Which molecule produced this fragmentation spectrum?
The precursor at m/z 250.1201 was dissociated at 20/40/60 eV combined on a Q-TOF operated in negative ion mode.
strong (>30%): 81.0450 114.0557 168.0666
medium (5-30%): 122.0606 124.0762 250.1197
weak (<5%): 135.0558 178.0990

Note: [M-H]- assumed; M = 250.1201 + 1.0073 = 251.1274 Da.
Candidates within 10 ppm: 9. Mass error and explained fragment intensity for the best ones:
C12H17N3O3 +1.5 ppm, 100%
C10H19F2N3S +2.4 ppm, 45%
C9H18FN3O4 -3.0 ppm, 97%
C10H22NO4P -5.1 ppm, 52%
C11H22ClNO3 -5.8 ppm, 47%
Record: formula C12H17N3O3; mass accuracy +1.5 ppm; RDBE 6; chosen by fragment support.
Working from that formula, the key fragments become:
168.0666 C8H10NO3-, loss of C4H6N2
124.0762 C7H10NO-, loss of C5H6N2O2
122.0606 C7H8NO-, loss of C5H8N2O2
114.0557 C5H8NO2-, loss of C7H8N2O
81.0450 C4H5N2-, loss of C8H11NO3
Explained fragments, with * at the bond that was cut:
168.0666 *CCC(=O)N1CCCC1C(=O)O
124.0762 *CCC(=O)N1CCCC1*
122.0606 *CCC(=O)N1CCCC1*
114.0557 *N1CCCC1C(=O)O
Identified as 1-[3-(4-methyl-1H-pyrazol-1-yl)propanoyl]pyrrolidine-2-carboxylic acid (C12H17N3O3); SMILES: n1cc(C)cn1CCC(=O)N1CCCC1C(=O)O
